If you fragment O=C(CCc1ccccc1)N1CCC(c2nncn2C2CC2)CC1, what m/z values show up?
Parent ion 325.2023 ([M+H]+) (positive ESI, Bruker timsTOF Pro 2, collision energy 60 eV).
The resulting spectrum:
70.0406 | 7.4 <C2H4N3+>
77.0393 | 21.5 <C6H5+>
79.0550 | 20.6 <C6H7+>
80.0520 | 7.8 <C5H6N+>
82.0659 | 67.3 <C5H8N+>
91.0549 | 62.8 <C7H7+>
96.0562 | 38.5 <C4H6N3+>
103.0550 | 19.3 <C8H7+>
105.0704 | 100.0 <C8H9+>
108.0560 | 10.7 <C5H6N3+>
110.0716 | 32.1 <C5H8N3+>
122.0717 | 13.6 <C6H8N3+>
124.0770 | 6.3 <C7H10NO+>
134.0718 | 5.5 <C7H8N3+>
136.0873 | 22.4 <C7H10N3+>
137.0841 | 8.5
151.0983 | 20.9 <C7H11N4+>
176.1186 | 13.0 <C10H14N3+>
191.1295 | 11.0 <C10H15N4+>
193.1451 | 21.6 <C10H17N4+>
Ion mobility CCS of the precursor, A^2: 173.1
